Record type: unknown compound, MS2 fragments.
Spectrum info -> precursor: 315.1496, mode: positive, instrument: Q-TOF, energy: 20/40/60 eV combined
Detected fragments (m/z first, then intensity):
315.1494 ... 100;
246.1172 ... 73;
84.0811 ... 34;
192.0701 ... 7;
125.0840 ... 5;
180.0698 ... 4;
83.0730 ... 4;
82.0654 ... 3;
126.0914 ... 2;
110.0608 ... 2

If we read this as [M+H]+, the neutral should be 315.1496 - 1.0073 = 314.1423 Da.
Note: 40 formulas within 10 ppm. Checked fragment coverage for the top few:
C21H18N2O +1.3 ppm, 100%
C13H22N4O3S +3.4 ppm, 100%
C10H18N8O4 -8.8 ppm, 100%
Fragment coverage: C13H22N4O3S equals C21H18N2O. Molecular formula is C13H22N4O3S (+3.4 ppm, RDBE 5).
How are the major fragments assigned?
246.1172 C11H20NO3S+, loss of C2H3N3
192.0701 C7H14NO3S+, loss of C6H9N3
180.0698 C6H14NO3S+, loss of C7H9N3
84.0811 C5H10N+, loss of C8H13N3O3S; tetrahydropyridinium (piperidine type)
83.0730 C5H9N+, loss of C8H14N3O3S
82.0654 C5H8N+, loss of C8H15N3O3S
Annotated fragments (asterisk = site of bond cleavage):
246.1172 *C1CCCN(C(=O)CS(=O)(=O)CC(C)C)C1
180.0698 *N(*)C(=O)CS(=O)(=O)CC(C)C
84.0811 *C1CCCN(*)C1
83.0730 *C1CCCN(*)C1
Pretty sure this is 2-(2-methylpropanesulfonyl)-1-[3-(1H-1,2,4-triazol-1-yl)piperidin-1-yl]ethan-1-one, C13H22N4O3S, SMILES C(C(C)C)S(=O)(=O)CC(=O)N1CCCC(n2cncn2)C1.
